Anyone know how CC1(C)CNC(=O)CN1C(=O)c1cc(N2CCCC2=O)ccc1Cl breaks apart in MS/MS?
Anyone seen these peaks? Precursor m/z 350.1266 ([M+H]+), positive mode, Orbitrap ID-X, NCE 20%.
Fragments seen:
55.054 = 3 / 72.081 = 69 / 222.032 = 100 / 251.059 = 4 / 279.054 = 21 / 350.126 = 31
